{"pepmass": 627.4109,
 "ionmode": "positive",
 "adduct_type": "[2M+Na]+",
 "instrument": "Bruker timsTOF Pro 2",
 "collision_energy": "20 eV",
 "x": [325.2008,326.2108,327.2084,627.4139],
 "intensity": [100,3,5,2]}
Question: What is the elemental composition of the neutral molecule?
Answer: C17H26N4O
